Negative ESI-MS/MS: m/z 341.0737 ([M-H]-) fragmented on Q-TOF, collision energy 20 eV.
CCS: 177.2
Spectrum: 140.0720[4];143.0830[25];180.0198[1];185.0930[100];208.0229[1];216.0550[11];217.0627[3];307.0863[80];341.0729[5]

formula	C15H19ClN2O3S
fragments	185.0930 C8H13N2O3-; 143.0830 C6H11N2O2-; 140.0720 C7H10NO2-
smiles	C1(O)(C(N)=O)CCN(C(=O)CSCc2ccc(Cl)cc2)CC1
